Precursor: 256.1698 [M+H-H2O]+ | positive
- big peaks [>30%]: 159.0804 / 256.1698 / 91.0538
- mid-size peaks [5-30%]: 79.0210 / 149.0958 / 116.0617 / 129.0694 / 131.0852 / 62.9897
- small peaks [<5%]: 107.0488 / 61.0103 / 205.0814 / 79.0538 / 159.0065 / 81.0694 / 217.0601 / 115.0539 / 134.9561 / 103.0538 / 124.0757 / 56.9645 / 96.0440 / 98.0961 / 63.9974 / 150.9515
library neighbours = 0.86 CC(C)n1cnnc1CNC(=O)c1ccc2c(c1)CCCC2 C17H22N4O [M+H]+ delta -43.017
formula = C17H23NO2
fragments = 159.0804 C11H11O+, 131.0852 C10H11+, 129.0694 C10H9+, 116.0617 C9H8+, 107.0488 C7H7O+, 91.0538 C7H7+, 79.0538 C6H7+
smiles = CC1(O)CCCN(C(=O)c2ccc3c(c2)CCCC3)C1
instrument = Orbitrap ID-X
collision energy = NCE 20/30/60 merged
